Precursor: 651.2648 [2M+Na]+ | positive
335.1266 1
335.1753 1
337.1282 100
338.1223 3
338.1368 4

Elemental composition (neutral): C16H18N4O3. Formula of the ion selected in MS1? C32H36N8NaO6+. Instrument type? Bruker timsTOF Pro 2. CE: 20 eV. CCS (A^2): 261.3.
